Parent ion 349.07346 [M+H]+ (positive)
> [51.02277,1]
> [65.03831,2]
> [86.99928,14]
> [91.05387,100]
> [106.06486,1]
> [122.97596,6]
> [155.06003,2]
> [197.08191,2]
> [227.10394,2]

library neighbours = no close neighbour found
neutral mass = 348.0657
formula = C15H14Cl2N6
groups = benzene ring; pyrimidine
smiles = ClC1(Cl)CC1CNc1ncnc2c1nnn2Cc1ccccc1
instrument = Orbitrap ID-X
collision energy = 45% (normalized)
